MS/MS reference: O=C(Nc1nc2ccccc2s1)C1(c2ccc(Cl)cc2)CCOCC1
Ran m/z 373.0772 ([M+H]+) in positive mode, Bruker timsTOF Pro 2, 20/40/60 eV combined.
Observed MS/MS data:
peak_mz	I(rel)
102.0469	5
103.0547	8
115.0549	8
116.0624	6
125.0160	67
129.0706	15
130.0783	26
137.0159	37
139.0316	29
142.0784	10
151.0327	66
165.0472	41
167.0282	8
177.0472	11
195.0580	89
373.0779	100
Collision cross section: 188.7
